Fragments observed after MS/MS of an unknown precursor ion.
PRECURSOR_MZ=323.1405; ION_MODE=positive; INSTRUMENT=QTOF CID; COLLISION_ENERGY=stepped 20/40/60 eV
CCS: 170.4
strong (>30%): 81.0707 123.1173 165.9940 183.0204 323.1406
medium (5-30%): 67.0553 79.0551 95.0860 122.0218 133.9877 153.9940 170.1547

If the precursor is [M+H]+, then M = 323.1405 - 1.0073 = 322.1332 Da.
Mass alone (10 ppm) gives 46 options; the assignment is C14H21F3N2OS, error +1.7 ppm, RDBE 4.
How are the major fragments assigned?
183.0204 C5H6F3N2S+, loss of C9H16O
165.9940 C5H3F3NS+, loss of C9H19NO
153.9940 C4H3F3NS+, loss of C10H19NO
123.1173 C9H15+, loss of C5H7F3N2OS
95.0860 C7H11+, loss of C7H11F3N2OS
81.0707 C6H9+, loss of C8H13F3N2OS
67.0553 C5H7+, loss of C9H15F3N2OS
Substructures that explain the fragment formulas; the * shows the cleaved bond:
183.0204 *NCc1nc(C(F)(F)F)cs1
165.9940 *Cc1nc(C(F)(F)F)cs1
153.9940 *c1nc(C(F)(F)F)cs1
123.1173 *CC1(C(*)C(C)C)CCC1
Everything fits CC(C)C(NCc1nc(C(F)(F)F)cs1)C1(CO)CCC1, a C14H21F3N2OS molecule.
